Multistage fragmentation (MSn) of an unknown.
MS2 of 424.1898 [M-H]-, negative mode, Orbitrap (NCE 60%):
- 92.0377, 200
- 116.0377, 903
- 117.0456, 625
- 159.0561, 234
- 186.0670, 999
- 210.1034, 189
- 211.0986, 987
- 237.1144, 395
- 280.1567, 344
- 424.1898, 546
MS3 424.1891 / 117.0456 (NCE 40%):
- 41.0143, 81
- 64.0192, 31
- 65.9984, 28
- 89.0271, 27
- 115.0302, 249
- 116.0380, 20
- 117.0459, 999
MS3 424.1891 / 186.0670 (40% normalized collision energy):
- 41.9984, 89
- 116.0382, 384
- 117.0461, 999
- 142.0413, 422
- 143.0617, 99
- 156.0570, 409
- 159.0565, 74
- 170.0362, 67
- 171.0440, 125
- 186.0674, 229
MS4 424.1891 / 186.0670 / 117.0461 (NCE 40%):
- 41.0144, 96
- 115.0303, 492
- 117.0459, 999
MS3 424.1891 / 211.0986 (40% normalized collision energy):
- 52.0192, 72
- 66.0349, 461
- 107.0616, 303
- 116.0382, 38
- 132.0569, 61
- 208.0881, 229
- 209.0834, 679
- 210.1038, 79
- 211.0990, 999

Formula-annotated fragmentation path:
C24H22N7O-, minus C17H17N5O gives C7H5N2-
C24H22N7O-, minus C14H14N4 gives C10H8N3O-, minus C3H3NO gives C7H5N2-
C24H22N7O-, minus C12H11N3O gives C12H11N4-
1. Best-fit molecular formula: C24H23N7O
2. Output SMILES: O=C(c1ccc2nc[nH]c2c1)N1CCN(c2nc(-c3ccccn3)nc3c2CCC3)CC1
